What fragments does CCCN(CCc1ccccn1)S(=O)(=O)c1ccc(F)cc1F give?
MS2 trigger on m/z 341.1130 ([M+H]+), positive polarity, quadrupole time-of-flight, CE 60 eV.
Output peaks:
77.0387 2
78.0338 25
92.0496 3
93.0572 36
94.0646 13
101.0197 23
106.0652 60
113.0198 100
121.0758 3
129.0148 83
135.0917 3
141.0262 16
176.9817 36
178.9787 2
CCS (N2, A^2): 169.9
